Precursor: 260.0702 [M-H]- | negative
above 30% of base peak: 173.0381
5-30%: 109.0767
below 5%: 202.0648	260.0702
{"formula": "C9H15N3O4S", "fragments": "173.0381 C6H9N2O2S-; 109.0767 C6H9N2-", "groups": "carboxylic acid; sulfonamide; pyrazole", "smiles": "c1(C)nn(C)c(C)c1S(=O)(=O)N(C)CC(=O)O", "instrument": "Orbitrap ID-X", "collision_energy": "NCE 30%"}
